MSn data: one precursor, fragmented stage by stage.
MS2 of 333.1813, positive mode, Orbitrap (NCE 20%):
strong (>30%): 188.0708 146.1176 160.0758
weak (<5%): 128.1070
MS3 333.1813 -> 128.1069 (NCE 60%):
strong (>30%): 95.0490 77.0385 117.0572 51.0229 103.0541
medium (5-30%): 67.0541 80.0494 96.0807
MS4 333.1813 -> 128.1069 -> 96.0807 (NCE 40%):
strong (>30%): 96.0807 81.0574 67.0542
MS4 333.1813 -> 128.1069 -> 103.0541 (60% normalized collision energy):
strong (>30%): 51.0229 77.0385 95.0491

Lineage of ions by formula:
C18H25N2O4+ -(C11H11NO3)-> C7H14NO+ -(CH4O)-> C6H10N+
Adduct: [M+H]+
Formula: C18H24N2O4
Smiles: COCC1(O)CCN(C(=O)CN2C(=O)CCc3ccccc32)CC1
Name: 1-{2-[4-hydroxy-4-(methoxymethyl)piperidin-1-yl]-2-oxoethyl}-1,2,3,4-tetrahydroquinolin-2-one
